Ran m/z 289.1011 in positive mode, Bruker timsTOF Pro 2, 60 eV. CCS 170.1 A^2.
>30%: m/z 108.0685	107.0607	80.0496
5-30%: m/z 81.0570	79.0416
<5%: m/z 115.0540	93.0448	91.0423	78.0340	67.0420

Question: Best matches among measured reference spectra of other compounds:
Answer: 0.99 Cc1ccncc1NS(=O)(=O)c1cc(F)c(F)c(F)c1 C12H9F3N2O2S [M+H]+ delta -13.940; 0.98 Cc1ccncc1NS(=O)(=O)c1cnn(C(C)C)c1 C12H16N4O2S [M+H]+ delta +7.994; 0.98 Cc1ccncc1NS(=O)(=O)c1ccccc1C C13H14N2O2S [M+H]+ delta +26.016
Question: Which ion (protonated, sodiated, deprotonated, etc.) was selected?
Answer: [M+H]+
Question: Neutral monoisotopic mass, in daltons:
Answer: 288.0932
Question: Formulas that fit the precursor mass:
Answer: C8H16N8S2 (-0.4 ppm), C15H16N2O2S (+2.0 ppm), C10H16F4N2OS (+6.5 ppm), C11H22ClFO3S (-8.3 ppm), C9H16ClF3N4O (-9.2 ppm); 43 CHNOPSFCl formulas within 10 ppm
Question: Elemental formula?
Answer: C15H16N2O2S
Question: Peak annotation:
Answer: 108.0685 C6H8N2+, 107.0607 C6H7N2+, 80.0496 C5H6N+
Question: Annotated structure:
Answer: Cc1ccncc1NS(=O)(=O)c1ccc2c(c1)CCC2
